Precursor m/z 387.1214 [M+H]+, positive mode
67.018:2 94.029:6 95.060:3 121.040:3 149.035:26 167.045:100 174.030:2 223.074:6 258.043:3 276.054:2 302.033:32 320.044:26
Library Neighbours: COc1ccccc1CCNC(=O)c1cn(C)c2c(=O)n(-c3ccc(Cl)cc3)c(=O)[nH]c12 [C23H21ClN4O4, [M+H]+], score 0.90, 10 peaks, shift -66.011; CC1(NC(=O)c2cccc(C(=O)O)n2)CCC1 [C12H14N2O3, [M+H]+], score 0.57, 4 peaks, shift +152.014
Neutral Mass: 386.1146
Candidate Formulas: C19H19ClN4O3 (-1.2 ppm), C12H18F4N6O2S (-1.8 ppm), C17H23FN2O3S2 (+1.8 ppm), C15H20FN4O5P (-3.7 ppm), C9H19F5N6O3S (-4.7 ppm); 76 CHNOPSFCl formulas within 5 ppm
Formula: C19H19ClN4O3
Fragments: 302.033 C14H9ClN3O3+; 149.035 C7H5N2O2+
Groups: amide, benzene ring, pyrimidine, aryl chloride
Smiles: Cn1cc(C(=O)NC2CCCC2)c2[nH]c(=O)n(-c3ccc(Cl)cc3)c(=O)c21
Instrument: Orbitrap ID-X
Collision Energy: 60% (normalized)
